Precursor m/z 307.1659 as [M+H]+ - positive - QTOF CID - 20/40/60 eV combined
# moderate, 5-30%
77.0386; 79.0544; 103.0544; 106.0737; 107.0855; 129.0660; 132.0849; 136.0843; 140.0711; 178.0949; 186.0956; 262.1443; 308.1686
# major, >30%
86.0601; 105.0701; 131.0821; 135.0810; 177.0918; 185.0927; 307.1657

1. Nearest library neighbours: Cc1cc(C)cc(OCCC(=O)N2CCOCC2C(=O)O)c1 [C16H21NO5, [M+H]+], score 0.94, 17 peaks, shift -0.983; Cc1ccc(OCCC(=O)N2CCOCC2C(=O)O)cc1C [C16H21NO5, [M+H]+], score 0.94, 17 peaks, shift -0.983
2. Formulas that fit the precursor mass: C9H22N8O2S (-0.1 ppm), C16H28ClFS (+0.6 ppm), C16H22N2O4 (+2.2 ppm), C14H27O5P (-3.2 ppm), C7H21F3N8S (+7.9 ppm); 24 CHNOPSFCl formulas within 10 ppm
3. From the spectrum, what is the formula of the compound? C16H22N2O4
4. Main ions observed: 185.0927 C8H13N2O3+; 177.0918 C11H13O2+; 135.0810 C9H11O+; 131.0821 C5H11N2O2+; 129.0660 C5H9N2O2+; 105.0701 C8H9+; 86.0601 C4H8NO+; 79.0544 C6H7+
5. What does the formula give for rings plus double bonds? 7
6. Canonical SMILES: Cc1cccc(OCCC(=O)N2CCOC(C(N)=O)C2)c1C
